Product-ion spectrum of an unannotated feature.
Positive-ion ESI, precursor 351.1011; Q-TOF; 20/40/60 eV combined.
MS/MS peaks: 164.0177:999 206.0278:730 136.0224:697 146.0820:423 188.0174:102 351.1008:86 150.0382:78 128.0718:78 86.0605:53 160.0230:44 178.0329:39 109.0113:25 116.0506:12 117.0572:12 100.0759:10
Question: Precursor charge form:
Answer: [M+H]+
Question: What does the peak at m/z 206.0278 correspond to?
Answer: C10H8NO2S+
Question: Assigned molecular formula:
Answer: C16H18N2O5S
Question: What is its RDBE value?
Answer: 9
Question: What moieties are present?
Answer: carboxylic acid; amide; lactam; thioether; benzene ring; morpholine
Question: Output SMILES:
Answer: O=C(O)CC1CN(C(=O)CC2Sc3ccccc3NC2=O)CCO1
